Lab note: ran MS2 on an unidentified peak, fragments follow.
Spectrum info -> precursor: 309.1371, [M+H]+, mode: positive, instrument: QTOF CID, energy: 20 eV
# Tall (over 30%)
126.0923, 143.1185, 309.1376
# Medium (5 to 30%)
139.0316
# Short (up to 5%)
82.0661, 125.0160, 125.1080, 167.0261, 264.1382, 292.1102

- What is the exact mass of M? 308.1292
- Calculated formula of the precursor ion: C16H22ClN2O2+
- Peak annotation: 143.1185 C7H15N2O+, 139.0316 C8H8Cl+, 126.0923 C7H12NO+, 125.1080 C7H13N2+
- Which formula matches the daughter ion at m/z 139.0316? C8H8Cl+
- What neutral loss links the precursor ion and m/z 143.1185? C9H7ClO
- Top-ranked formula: C16H21ClN2O2
- Hydrogen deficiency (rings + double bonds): 7
- Which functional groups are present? amide; benzene ring; piperidine; aryl chloride
- Annotation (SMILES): NC(=O)CC1CCN(C(=O)CCc2ccc(Cl)cc2)CC1
